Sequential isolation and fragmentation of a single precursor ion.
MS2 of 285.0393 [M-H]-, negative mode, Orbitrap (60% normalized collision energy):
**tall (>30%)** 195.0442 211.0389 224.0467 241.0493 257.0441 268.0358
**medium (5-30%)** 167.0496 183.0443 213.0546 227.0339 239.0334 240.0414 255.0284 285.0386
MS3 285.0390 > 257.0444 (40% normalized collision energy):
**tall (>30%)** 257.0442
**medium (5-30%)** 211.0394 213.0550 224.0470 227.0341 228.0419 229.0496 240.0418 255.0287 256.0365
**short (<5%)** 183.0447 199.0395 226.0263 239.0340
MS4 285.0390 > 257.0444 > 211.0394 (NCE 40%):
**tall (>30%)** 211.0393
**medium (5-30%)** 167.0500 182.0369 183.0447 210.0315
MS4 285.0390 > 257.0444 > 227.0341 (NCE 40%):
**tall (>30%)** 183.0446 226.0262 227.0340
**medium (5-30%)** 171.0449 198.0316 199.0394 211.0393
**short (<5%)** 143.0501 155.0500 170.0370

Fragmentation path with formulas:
C15H9O6- -(CO)-> C14H9O5- -(CH2O2)-> C13H7O3-
C15H9O6- -(CO)-> C14H9O5- -(CH2O)-> C13H7O4-
Q: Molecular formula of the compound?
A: C15H10O6
Q: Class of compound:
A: Benzenoids > Anthracenes > Anthraquinones
Q: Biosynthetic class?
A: Polyketides / Polycyclic aromatic polyketides
Q: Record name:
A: Citreorosein
Q: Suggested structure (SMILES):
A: O=C1c2cc(O)cc(O)c2C(=O)c2c(O)cc(CO)cc21
Q: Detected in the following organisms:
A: Hamigera avellanea, Rumex nepalensis and 4 more
